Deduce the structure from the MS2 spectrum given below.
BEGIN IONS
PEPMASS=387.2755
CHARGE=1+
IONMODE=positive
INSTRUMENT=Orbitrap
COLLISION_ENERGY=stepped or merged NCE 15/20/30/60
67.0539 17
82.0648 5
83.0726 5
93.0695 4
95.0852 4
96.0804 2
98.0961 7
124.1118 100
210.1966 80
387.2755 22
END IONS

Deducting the [M+H]+ adduct from the precursor gives 387.2755 - 1.0073 = 386.2682 Da.
5 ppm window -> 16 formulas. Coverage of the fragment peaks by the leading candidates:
C22H34N4O2 +0.1 ppm, 100%
C15H34N10S -1.7 ppm, 100%
C17H35ClN8 +2.3 ppm, 100%
C19H35FN4O3 -2.8 ppm, 100%
C15H31FN10O +4.1 ppm, 100%
The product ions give C22H34N4O2 and C15H34N10S the same support; formula: C22H34N4O2 (+0.1 ppm, RDBE 8).
So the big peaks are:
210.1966 C12H24N3+, loss of C10H11NO2
124.1118 C8H14N+, loss of C14H21N3O2
98.0961 C6H12N+, loss of C16H23N3O2
83.0726 C5H9N+, loss of C17H26N3O2
67.0539 C5H7+, loss of C17H28N4O2
Which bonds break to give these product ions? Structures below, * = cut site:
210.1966 *N1CCN(C2CC3CCC(C2)N3C)CC1
124.1118 *C1CC2CCC(C1)N2C
83.0726 *C1CCC(*)N1C
Candidate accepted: COc1cccc(CCNC(=O)N2CCN(C3CC4CCC(C3)N4C)CC2)c1, C22H34N4O2.
